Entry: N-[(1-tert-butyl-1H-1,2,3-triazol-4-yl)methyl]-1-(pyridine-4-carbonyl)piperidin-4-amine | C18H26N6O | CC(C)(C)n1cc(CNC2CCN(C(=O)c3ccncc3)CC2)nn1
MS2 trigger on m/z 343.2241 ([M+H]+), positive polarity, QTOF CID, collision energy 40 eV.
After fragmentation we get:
peaks <- data.frame(Mz = c(78.034, 106.029, 135.056, 177.103, 189.103, 206.129),
  intensity = c(12, 100, 20, 7, 52, 11),
  ann = c("C5H4N+", "C6H4NO+", "C7H7N2O+", "C10H13N2O+", "C11H13N2O+", "C11H16N3O+"))
CCS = 187.2
